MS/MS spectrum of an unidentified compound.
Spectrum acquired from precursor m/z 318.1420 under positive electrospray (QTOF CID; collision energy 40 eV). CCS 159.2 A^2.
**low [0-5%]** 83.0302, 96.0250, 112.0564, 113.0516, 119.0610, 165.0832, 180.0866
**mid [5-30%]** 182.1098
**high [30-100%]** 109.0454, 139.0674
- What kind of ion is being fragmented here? [M+H]+
- Composition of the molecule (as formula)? C17H17F2N3O
- Give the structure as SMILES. C1CN(c2ncccc2F)CCN1C(=O)Cc1ccccc1F
